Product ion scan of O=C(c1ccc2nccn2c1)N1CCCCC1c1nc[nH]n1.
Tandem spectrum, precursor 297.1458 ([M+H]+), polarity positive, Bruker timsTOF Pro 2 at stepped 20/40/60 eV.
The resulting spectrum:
78.0341;5
117.0451;13
118.0529;15
119.0607;18
145.0402;16
147.0556;22
151.0984;7
157.0640;5
185.0588;5
212.1187;3
240.1137;9
297.1465;100
CCS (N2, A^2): 171.9
